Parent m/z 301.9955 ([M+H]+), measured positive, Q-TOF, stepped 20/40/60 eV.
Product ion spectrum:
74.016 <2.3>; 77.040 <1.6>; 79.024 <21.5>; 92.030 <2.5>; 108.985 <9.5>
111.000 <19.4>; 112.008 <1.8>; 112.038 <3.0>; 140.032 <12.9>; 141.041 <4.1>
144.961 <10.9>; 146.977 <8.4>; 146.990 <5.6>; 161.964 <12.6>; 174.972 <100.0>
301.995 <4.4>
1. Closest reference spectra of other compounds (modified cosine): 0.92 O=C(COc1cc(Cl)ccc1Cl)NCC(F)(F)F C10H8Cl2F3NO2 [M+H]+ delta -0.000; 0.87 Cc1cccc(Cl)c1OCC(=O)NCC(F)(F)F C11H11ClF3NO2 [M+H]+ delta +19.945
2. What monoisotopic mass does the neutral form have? 300.9884
3. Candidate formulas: C10H8Cl2F3NO2 (-0.6 ppm), C7H9Cl2N3O6 (+4.6 ppm), C11H9ClFN3S2 (-9.4 ppm); 52 CHNOPSFCl formulas within 10 ppm
4. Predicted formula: C10H8Cl2F3NO2
5. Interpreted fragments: 140.032 C4H5F3NO+; 111.000 C6H4Cl+; 79.024 C2H3F2N+
6. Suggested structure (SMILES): O=C(COc1ccc(Cl)cc1Cl)NCC(F)(F)F
